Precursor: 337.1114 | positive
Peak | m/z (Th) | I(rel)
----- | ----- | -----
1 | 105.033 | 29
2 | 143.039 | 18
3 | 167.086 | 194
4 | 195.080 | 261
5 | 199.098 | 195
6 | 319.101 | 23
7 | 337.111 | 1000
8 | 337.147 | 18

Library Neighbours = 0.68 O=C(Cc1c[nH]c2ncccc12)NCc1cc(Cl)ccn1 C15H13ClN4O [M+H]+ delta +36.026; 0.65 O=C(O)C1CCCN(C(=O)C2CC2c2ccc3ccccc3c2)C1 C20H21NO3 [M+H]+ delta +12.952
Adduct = [M+H]+
Neutral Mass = 336.1045
Formula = C18H16N4OS
Fragments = 195.080 C14H11O+; 167.086 C13H11+
Groups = ketone; thioether; benzene ring; pyrimidine
Smiles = Nc1cc(N)nc(SC(C(=O)c2ccccc2)c2ccccc2)n1
Instrument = Orbitrap ID-X
Collision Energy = NCE 20%
